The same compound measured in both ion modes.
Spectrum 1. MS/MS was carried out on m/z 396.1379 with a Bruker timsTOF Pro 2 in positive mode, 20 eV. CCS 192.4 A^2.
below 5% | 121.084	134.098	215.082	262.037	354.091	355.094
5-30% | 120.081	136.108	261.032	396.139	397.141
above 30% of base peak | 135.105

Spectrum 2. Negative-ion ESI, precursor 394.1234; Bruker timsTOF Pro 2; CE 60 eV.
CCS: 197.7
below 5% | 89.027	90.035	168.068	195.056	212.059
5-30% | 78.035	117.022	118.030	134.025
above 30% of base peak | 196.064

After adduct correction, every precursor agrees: 395.1306 from 396.1379 as [M+H]+; 395.1307 from 394.1234 as [M-H]-.
- Molecular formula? C21H21N3O3S
- Main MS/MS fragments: from the [M-H]- precursor, 196.064 C12H8N2O-; 118.030 C7H4NO-; 117.022 C7H3NO-; 90.035 C6H4N-; 78.035 C5H4N-
- Known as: N-(4-{[4-(propan-2-yl)phenyl]sulfamoyl}phenyl)pyridine-4-carboxamide
- Write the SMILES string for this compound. CC(C)c1ccc(NS(=O)(=O)c2ccc(NC(=O)c3ccncc3)cc2)cc1
